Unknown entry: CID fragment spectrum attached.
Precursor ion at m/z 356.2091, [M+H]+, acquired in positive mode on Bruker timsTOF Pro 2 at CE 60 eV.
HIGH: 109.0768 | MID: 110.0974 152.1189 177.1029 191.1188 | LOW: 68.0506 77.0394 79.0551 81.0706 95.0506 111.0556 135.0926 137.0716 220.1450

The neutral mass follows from [M+H]+ as 356.2091 - 1.0073 = 355.2018 Da.
Accurate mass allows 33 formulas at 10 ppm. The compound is C19H25N5O2 (+2.8 ppm, 10 rings plus double bonds).
Breaking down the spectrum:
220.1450 C12H18N3O+, loss of C7H8N2O
191.1188 C11H15N2O+, loss of C8H11N3O
177.1029 C10H13N2O+, loss of C9H13N3O
152.1189 C8H14N3+, loss of C11H12N2O2
137.0716 C7H9N2O+, loss of C12H17N3O
110.0974 C7H12N+, loss of C12H14N4O2
109.0768 C6H9N2+, loss of C13H17N3O2
81.0706 C6H9+, loss of C13H17N5O2
79.0551 C6H7+, loss of C13H19N5O2
Match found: C19H25N5O2 / Cc1n[nH]c(C)c1CC(=O)N1CC2CCCC2(c2nnc(C3CC3)o2)C1
